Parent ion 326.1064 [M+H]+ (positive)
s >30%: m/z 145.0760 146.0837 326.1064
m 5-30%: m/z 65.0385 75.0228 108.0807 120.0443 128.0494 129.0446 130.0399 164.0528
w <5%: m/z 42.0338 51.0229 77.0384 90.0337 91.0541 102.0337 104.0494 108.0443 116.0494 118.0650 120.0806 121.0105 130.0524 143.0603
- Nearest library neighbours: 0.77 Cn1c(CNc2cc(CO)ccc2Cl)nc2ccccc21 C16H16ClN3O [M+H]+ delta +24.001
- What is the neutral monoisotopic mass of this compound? 325.0997
- Possible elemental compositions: C15H17ClFN3O2 (-0.6 ppm), C16H15N5OS (-1.9 ppm), C8H17ClFN9S (-2.8 ppm), C17H21Cl2NO (-2.8 ppm), C10H20ClF4N3S (-3.5 ppm); 27 CHNOPSFCl formulas within 5 ppm
- Chemical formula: C16H15N5OS
- Identify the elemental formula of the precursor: C16H16N5OS+
- Substructure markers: 77.0384 = phenyl
- Unsaturation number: 12
- Output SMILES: Cc1occc1-c1nnc2sc(-c3cccc(N(C)C)c3)nn12
- Which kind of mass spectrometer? Orbitrap ID-X, MSn scans merged into one pseudo-MS2
- CE: stepped or merged NCE 20/40/45/60
